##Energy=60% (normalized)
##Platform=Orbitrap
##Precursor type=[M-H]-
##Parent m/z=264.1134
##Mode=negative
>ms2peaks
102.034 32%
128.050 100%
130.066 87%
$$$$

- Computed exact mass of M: 265.1215
- Candidate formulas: C8H19N5O3S (-0.7 ppm), C9H12FN9 (+2.7 ppm), C16H15N3O (-3.2 ppm); 6 CHNOPSFCl formulas within 5 ppm
- what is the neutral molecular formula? C16H15N3O
- Fragment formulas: 130.066 C9H8N-, 128.050 C9H6N-, 102.034 C7H4N-
- Which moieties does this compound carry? amide; nitrile; benzene ring; pyridine
- What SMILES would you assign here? Cc1ccncc1NC(=O)C(C)c1cccc(C#N)c1
